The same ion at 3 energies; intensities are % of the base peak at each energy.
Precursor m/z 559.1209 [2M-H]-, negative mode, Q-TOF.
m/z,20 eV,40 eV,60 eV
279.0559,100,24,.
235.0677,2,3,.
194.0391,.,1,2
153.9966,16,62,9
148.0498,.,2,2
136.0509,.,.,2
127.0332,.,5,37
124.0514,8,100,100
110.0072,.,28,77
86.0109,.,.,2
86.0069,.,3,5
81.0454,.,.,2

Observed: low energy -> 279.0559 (C11H11N4O3S-) base peak; high energy -> 124.0514 (C5H6N3O-) base peak.
Fragments	279.0559 C11H11N4O3S-, 153.9966 C6H4NO2S-, 127.0332 C5H7N2S-, 124.0514 C5H6N3O-, 110.0072 C5H4NS-
Formula	C11H12N4O3S
Smiles	Cc1cc(C(=O)NCCc2nc(C(=O)O)cs2)n[nH]1
